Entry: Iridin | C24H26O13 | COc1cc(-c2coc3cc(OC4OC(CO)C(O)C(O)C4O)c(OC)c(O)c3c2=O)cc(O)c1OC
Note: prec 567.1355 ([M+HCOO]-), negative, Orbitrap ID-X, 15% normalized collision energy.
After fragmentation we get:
359.0762 58%; 401.0872 2%; 521.1294 100%
